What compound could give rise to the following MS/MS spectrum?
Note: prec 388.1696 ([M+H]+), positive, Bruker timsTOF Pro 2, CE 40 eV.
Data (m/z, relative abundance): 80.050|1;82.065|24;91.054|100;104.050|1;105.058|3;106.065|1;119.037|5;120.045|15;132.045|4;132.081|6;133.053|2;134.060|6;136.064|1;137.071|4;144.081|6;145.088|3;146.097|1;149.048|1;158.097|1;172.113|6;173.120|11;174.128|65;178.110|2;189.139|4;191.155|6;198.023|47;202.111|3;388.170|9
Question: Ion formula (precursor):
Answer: C20H26N3O3S+
Question: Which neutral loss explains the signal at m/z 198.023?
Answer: C12H18N2
Question: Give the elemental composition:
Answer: C20H25N3O3S
Question: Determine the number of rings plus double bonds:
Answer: 10
Question: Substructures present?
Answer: amide; tertiary amine; aniline nitrogen; sulfonamide; benzene ring; piperidine
Question: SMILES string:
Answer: CS(=O)(=O)Nc1ccccc1C(=O)NC1CCN(Cc2ccccc2)CC1
